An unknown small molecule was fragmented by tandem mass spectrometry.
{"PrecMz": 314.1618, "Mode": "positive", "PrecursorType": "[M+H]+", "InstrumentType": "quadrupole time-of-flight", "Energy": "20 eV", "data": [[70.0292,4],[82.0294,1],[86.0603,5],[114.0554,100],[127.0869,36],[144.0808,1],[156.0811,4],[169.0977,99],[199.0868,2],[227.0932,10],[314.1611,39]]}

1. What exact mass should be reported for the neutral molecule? 313.1539
2. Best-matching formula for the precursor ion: C16H20N5O2+
3. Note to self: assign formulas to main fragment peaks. 169.0977 C8H13N2O2+; 127.0869 C6H11N2O+; 114.0554 C5H8NO2+
4. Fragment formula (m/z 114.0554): C5H8NO2+
5. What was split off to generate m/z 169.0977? C8H7N3
6. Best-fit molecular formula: C16H19N5O2
7. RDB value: 10
8. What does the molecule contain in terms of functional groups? urea; benzene ring; morpholine
9. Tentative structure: O=C(N1CCOCC1)N1CC(n2cc(-c3ccccc3)nn2)C1
